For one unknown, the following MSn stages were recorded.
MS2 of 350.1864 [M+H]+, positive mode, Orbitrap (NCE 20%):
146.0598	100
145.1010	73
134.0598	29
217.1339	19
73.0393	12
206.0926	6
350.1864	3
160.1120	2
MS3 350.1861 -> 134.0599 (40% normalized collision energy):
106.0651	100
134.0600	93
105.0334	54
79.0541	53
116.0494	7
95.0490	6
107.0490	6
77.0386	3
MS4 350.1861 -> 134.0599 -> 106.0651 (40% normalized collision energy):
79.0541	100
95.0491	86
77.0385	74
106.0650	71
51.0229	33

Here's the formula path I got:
C21H24N3O2+ -(C13H16N2O)-> C8H8NO+ -(CO)-> C7H8N+
1. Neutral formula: C21H23N3O2
2. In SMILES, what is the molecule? O=C1Cc2cc(CNC(=O)NC3CCCCc4ccccc43)ccc2N1
3. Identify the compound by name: 3-[(2-oxo-2,3-dihydro-1H-indol-5-yl)methyl]-1-{6,7,8,9-tetrahydro-5H-benzo[7]annulen-5-yl}urea
